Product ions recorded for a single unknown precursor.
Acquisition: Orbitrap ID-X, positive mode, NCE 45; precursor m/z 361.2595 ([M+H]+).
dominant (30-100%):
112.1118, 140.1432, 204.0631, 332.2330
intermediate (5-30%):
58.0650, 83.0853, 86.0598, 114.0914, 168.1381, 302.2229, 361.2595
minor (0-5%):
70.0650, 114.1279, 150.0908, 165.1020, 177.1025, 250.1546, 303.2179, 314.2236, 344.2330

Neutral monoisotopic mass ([M+H]+): 361.2595 - 1.0073 = 360.2522 Da
Against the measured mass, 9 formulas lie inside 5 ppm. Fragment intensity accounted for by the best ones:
C20H32N4O2 -0.8 ppm, 90%
C15H33ClN8 +1.5 ppm, 85%
C13H29FN10O +3.4 ppm, 72%
C17H33FN4O3 -4.0 ppm, 85%
Peak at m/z 114.0914: consistent with C6H12NO+ from C20H32N4O2, impossible for C15H33ClN8.
Formula C20H32N4O2 matches the most product ion signal (-0.8 ppm, 7 rings plus double bonds).
Fragment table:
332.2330 C19H30N3O2+, loss of CH3N
302.2229 C18H28N3O+, loss of C2H5NO
168.1381 C10H18NO+, loss of C10H15N3O
140.1432 C9H18N+, loss of C11H15N3O2
114.0914 C6H12NO+, loss of C14H21N3O
112.1118 C7H14N+, loss of C13H19N3O2
58.0650 C3H8N+, loss of C17H25N3O2
Annotation: CC(C(=O)N(C)C1CCCCC1)n1cnc2c1CCNC21CCOCC1, C20H32N4O2
